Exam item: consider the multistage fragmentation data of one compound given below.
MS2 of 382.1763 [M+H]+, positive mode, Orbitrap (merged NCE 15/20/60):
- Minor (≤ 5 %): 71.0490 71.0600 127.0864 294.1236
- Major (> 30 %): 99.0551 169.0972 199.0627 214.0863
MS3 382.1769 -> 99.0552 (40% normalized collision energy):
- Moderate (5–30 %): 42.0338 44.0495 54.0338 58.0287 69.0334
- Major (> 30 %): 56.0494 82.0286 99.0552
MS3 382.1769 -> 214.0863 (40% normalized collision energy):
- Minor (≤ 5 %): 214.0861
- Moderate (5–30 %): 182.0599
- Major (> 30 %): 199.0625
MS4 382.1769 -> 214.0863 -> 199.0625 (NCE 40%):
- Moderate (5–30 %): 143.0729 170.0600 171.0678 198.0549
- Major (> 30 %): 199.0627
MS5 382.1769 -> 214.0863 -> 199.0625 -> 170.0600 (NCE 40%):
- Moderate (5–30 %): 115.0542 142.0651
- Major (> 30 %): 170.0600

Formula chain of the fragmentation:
C21H24N3O4+ -(C17H17NO3)-> C4H7N2O+
C21H24N3O4+ -(C8H12N2O2)-> C13H12NO2+ -(CH3)-> C12H9NO2+ -(CHO)-> C11H8NO+
{"formula": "C21H23N3O4", "smiles": "COc1cc2c(cc1NC(=O)CC(C)=NNC(=O)C(C)C)oc1ccccc12"}
